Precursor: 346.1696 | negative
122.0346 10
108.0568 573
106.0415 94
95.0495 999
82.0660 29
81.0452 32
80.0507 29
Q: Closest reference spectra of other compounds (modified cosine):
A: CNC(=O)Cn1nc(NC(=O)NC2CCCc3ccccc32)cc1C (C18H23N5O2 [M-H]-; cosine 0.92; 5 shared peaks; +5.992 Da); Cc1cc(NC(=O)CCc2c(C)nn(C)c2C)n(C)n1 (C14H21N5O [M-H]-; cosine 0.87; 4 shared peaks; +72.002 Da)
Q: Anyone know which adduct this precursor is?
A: [M-H]-
Q: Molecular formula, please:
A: C17H22FN5O2
Q: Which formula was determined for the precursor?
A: C17H21FN5O2-
Q: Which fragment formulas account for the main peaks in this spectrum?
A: 108.0568 C5H6N3-, 106.0415 C5H4N3-, 81.0452 C4H5N2-
Q: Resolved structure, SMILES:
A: CNC(=O)Cn1nc(NC(=O)NC(C)c2ccc(F)cc2C)cc1C
Q: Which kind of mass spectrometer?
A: Bruker timsTOF Pro 2
Q: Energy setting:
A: 60 eV
Q: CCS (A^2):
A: 189.3
